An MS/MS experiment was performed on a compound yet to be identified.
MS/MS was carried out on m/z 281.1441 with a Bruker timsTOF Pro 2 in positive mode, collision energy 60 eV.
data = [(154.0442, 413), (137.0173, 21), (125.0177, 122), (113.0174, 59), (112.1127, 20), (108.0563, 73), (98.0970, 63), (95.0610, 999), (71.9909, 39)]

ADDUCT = [M+H]+
FORMULA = C13H20N4OS
SMILES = c1(C)cc(N)nc(SCC(=O)N2CCCCCC2)n1
